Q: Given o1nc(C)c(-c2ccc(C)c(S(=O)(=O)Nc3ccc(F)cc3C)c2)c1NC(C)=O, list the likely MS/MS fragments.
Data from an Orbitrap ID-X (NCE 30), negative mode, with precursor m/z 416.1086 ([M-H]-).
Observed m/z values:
HIGH (>30%): [187.0630, 331.0913, 347.0861, 374.0969 [C18H17FN3O3S-]]
MID (5-30%): [186.0789, 202.0500, 207.0349, 208.0427 [C10H10NO2S-], 228.0894 [C13H12N2O2-], 251.0246, 267.1292, 305.0757, 356.0864 [C18H15FN3O2S-], 375.0811, 416.1078 [C20H19FN3O4S-]]
LOW (<5%): [41.9980 [CNO-], 124.0561 [C7H7FN-], 143.0733 [C10H9N-], 144.0811 [C10H10N-], 243.0765]
